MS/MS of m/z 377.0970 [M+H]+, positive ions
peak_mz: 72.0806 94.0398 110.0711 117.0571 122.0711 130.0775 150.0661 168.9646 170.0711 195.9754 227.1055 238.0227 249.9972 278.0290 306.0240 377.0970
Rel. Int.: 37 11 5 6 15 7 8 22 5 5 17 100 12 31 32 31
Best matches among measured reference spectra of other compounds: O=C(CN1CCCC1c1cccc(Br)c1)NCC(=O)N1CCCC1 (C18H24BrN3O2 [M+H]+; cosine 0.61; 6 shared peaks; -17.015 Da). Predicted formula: C17H21BrN4O. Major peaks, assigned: 306.0240 C13H13BrN3O+; 278.0290 C12H13BrN3+; 249.9972 C10H9BrN3+; 238.0227 C11H13BrN+; 227.1055 C13H13N3O+; 168.9646 C7H6Br+; 122.0711 C6H8N3+; 72.0806 C4H10N+. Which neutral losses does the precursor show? C4H9N (pyrrolidine) to 306.0240. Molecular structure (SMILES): CCn1cc(NC(=O)C(c2ccc(Br)cc2)N2CCCC2)cn1. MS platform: Orbitrap ID-X. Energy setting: merged NCE 20/30/60.
